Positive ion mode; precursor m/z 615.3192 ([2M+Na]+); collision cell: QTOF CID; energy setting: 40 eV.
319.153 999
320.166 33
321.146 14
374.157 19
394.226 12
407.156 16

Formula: C17H20N4O
Fragments: 319.153 C17H20N4NaO+
Rdbe: 10
